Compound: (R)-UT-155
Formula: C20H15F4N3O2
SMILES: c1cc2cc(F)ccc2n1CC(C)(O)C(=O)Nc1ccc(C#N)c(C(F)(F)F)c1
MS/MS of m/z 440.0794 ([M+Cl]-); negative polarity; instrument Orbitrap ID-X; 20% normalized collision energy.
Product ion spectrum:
> 30 %	404.101
5–30 %	185.033 [C8H4F3N2-]
